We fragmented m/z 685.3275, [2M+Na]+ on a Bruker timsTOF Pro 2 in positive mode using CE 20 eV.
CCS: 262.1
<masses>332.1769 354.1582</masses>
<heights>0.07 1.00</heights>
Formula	C21H21N3O
Precursor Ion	C42H42N6NaO2+
Fragments	354.1582 C21H21N3NaO+
